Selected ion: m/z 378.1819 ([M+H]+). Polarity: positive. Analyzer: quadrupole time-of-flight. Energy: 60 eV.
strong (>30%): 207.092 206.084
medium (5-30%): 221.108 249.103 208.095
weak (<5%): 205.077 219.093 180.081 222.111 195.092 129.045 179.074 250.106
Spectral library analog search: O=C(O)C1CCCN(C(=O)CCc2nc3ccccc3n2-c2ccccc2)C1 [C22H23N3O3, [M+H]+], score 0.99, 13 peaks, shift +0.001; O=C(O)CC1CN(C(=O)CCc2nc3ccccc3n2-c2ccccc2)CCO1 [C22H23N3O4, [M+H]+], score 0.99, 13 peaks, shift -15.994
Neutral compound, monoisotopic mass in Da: 377.1739
Composition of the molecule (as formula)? C22H23N3O3
Structure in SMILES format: n1(-c2ccccc2)c(CCC(=O)N2CCC(C)(C(=O)O)C2)nc2ccccc21
